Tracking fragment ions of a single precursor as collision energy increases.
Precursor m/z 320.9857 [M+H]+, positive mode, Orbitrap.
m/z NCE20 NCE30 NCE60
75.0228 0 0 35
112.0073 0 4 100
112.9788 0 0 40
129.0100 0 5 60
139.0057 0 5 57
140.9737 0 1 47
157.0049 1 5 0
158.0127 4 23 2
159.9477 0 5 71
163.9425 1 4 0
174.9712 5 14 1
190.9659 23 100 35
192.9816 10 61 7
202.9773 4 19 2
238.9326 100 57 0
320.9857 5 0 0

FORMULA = C11H10Cl2N2O3S
NAME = 1-(2,5-dichloro-4-methoxybenzenesulfonyl)-3-methyl-1H-pyrazole
SMILES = COc1cc(Cl)c(S(=O)(=O)n2ccc(C)n2)cc1Cl
